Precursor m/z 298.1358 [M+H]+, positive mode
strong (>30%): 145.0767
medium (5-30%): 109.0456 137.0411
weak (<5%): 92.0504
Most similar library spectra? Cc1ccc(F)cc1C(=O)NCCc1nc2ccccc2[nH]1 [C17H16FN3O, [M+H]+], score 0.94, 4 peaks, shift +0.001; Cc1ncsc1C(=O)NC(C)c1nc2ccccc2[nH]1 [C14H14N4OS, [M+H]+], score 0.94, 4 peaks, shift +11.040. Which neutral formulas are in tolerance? C17H16FN3O (+2.6 ppm), C13H22ClF2NO2 (-7.4 ppm), C10H13F2N9 (+7.8 ppm), C12H19N5O2S (+8.7 ppm); 25 CHNOPSFCl formulas within 10 ppm. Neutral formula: C17H16FN3O. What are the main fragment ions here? 137.0411 C8H6FO+, 109.0456 C7H6F+. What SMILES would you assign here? Cc1ccc(C(=O)NCCc2nc3ccccc3[nH]2)cc1F. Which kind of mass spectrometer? Bruker timsTOF Pro 2. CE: 40 eV. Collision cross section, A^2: 172.9.
